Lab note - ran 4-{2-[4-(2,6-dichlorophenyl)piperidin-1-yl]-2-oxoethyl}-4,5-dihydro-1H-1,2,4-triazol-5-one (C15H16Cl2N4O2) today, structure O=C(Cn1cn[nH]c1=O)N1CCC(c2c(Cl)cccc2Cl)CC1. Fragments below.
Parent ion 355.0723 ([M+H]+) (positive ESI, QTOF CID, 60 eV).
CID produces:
230.0500;0.25 184.9926;0.10 163.0316;0.09 158.9766;0.33
150.0245;0.07 143.0866;0.17 142.0784;0.22 129.0697;0.10
128.0629;0.07 115.0553;0.18 98.0359;1.00 70.0411;0.29
CCS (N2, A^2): 181.3
